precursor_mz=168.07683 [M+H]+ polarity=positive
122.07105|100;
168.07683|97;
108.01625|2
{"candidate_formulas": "C7H9N3O2 (+0.5 ppm)", "formula": "C7H9N3O2", "precursor_ion": "C7H10N3O2+", "fragments": "122.07105 C6H8N3+", "smiles": "Cc1cc(NCC(=O)O)ncn1", "instrument": "Orbitrap ID-X", "collision_energy": "NCE 20"}
